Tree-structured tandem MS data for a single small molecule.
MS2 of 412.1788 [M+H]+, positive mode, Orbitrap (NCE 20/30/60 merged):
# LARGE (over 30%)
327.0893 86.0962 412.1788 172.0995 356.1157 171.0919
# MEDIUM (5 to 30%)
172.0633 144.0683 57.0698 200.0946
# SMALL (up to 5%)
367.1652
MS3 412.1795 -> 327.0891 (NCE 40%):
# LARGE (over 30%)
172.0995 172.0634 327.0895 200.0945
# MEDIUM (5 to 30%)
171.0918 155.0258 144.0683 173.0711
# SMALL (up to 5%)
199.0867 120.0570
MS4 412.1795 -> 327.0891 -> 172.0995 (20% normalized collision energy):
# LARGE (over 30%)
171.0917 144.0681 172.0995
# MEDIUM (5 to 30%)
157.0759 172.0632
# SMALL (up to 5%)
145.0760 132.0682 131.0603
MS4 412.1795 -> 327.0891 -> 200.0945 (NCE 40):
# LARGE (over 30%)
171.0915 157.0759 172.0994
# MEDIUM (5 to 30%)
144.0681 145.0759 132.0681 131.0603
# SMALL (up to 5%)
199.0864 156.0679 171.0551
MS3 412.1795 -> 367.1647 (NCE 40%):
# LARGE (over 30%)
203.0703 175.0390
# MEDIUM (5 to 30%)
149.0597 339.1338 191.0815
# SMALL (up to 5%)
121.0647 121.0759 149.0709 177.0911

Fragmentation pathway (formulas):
C23H27ClN3O2+ -(C5H11N)-> C18H16ClN2O2+ -(C7H4ClO2)-> C11H12N2+
C23H27ClN3O2+ -(C5H11N)-> C18H16ClN2O2+ -(C6H4ClO)-> C12H12N2O+
- Empirical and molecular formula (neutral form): C23H26ClN3O2
- Translate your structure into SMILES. CC(C)(C)N1CC(c2nc3ccccc3n2CCOc2ccccc2Cl)CC1=O
